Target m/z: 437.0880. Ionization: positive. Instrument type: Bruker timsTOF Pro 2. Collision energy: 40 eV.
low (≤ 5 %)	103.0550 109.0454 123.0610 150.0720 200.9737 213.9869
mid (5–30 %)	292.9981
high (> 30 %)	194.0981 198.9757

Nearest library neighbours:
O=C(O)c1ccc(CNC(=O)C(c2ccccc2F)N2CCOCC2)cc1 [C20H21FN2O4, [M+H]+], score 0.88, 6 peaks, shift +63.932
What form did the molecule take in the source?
[M+H]+
What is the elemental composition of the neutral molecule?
C20H22BrFN2O3
Major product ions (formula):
198.9757 C8H8BrO+, 194.0981 C11H13FNO+
Annotated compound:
N-[(3-bromo-4-methoxyphenyl)methyl]-2-(2-fluorophenyl)-2-(morpholin-4-yl)acetamide
Translate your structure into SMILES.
COc1ccc(CNC(=O)C(c2ccccc2F)N2CCOCC2)cc1Br
